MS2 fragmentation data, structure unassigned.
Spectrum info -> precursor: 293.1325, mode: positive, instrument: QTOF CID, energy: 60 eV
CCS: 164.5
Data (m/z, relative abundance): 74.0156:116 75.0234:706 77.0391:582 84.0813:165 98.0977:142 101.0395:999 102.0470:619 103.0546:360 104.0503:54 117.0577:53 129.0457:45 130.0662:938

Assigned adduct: [M+H]+. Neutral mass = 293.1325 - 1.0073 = 292.1252 Da.
Mass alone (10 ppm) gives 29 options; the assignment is C15H20N2O2S, error +2.3 ppm, RDBE 7.
Fragments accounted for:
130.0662 C9H8N+, loss of C6H13NO2S
103.0546 C8H7+, loss of C7H14N2O2S
102.0470 C8H6+, loss of C7H15N2O2S
101.0395 C8H5+, loss of C7H16N2O2S
98.0977 C6H12N+, loss of C9H9NO2S
84.0813 C5H10N+, loss of C10H11NO2S; tetrahydropyridinium (piperidine type)
77.0391 C6H5+, loss of C9H16N2O2S; phenyl
75.0234 C6H3+, loss of C9H18N2O2S
74.0156 C6H2+, loss of C9H19N2O2S
Proposed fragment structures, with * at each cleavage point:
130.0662 *N(C)c1cccc(C#C)c1
103.0546 *c1cccc(C#C)c1
102.0470 *c1cccc(C#C)c1
101.0395 *c1cccc(C#C)c1
Which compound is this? N-(3-ethynylphenyl)-N,3-dimethylpiperidine-1-sulfonamide, C15H20N2O2S, SMILES C#Cc1cccc(N(C)S(=O)(=O)N2CCCC(C)C2)c1.
